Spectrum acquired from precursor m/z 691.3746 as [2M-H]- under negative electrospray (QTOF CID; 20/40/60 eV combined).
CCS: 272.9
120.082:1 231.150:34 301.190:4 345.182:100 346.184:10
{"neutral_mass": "346.1893", "formula": "C19H26N2O4", "precursor_ion": "C38H51N4O8-", "smiles": "Cc1cc(C)c(C(=O)O)cc1NC(=O)C1CCN(C(=O)C(C)C)CC1"}
